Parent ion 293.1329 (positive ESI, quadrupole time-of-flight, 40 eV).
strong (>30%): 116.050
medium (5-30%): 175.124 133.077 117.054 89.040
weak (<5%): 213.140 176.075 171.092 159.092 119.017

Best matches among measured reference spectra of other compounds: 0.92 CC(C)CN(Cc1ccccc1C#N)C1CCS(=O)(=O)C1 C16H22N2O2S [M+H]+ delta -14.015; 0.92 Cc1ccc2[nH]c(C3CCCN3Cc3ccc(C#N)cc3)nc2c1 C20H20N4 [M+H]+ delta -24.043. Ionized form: [M+H]+. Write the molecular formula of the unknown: C15H20N2O2S. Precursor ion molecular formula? C15H21N2O2S+. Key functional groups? sulfone; tertiary amine; nitrile; benzene ring. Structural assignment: C1C(N(CCC)Cc2ccccc2C#N)CCS1(=O)=O.
